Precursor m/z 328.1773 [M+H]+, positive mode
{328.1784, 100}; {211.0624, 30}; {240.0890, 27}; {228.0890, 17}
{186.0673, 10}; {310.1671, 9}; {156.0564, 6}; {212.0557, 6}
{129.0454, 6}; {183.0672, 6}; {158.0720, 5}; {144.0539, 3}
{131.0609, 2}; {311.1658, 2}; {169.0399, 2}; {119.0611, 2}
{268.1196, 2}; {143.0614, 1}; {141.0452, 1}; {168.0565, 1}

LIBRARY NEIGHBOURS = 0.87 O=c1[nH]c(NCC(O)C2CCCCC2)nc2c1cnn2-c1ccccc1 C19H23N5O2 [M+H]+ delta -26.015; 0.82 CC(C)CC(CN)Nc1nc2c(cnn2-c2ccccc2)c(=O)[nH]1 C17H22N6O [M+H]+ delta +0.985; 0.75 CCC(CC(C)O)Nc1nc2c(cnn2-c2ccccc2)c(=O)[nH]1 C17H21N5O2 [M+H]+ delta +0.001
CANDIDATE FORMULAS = C17H21N5O2 (+1.5 ppm), C14H22FN5O3 (-2.0 ppm), C12H22ClN9 (+4.1 ppm), C14H27F2NO3S (+6.3 ppm); 30 CHNOPSFCl formulas within 10 ppm
FORMULA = C17H21N5O2
GROUPS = alcohol, benzene ring, pyrazole, pyrimidine
SMILES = CC(C)C(CO)CNc1nc2c(cnn2-c2ccccc2)c(=O)[nH]1
INSTRUMENT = Bruker timsTOF Pro 2
COLLISION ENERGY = stepped 20/40/60 eV
CCS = 176.2
